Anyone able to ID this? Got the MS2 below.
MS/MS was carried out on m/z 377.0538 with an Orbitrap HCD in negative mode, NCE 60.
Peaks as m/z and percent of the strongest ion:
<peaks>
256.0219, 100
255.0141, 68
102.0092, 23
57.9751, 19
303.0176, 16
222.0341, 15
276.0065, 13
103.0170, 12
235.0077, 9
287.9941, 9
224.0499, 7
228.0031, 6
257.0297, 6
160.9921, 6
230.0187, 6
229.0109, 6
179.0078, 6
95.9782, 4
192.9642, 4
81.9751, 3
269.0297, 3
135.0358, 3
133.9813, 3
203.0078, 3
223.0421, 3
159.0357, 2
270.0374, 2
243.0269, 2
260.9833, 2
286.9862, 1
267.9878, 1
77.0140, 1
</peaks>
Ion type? [M-H]-. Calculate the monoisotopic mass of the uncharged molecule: 378.0620. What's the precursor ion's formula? C16H14FN4O2S2-. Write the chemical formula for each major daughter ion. 303.0176 C13H8FN4S2-, 256.0219 C9H10N3O2S2-, 255.0141 C12H4FN4S-. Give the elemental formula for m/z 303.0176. C13H8FN4S2-. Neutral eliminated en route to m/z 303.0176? C3H6O2. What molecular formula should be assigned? C16H15FN4O2S2. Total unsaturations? 11. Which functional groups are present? ester; aniline nitrogen; thioether; benzene ring; thiophene; pyrimidine; aryl fluoride. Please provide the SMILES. CCOC(=O)c1sc2nc(SC)nc(Nc3ccc(F)cc3)c2c1N. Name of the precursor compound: ethyl 5-amino-4-(4-fluoroanilino)-2-(methylsulfanyl)thieno[2,3-d]pyrimidine-6-carboxylate.
